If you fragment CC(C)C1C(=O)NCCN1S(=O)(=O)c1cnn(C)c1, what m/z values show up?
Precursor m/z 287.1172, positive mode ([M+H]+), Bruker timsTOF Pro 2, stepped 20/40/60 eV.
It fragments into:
Product m/z	Rel. Int. (%)
84.0811	14
97.0400	2
114.1157	7
145.0073	33
177.0699	10
188.0497	10
259.1233	100
287.1181	2
CCS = 183.2
